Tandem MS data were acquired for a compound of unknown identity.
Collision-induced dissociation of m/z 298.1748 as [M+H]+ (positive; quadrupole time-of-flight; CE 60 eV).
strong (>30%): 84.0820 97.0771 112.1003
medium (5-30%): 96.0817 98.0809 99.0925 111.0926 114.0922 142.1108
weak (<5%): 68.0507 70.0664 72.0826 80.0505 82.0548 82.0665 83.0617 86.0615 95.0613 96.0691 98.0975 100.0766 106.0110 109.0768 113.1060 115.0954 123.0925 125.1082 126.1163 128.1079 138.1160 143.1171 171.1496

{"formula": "C12H22F3N3O2", "smiles": "CC(O)CN1CCN(C(C)C(=O)NCC(F)(F)F)CC1"}
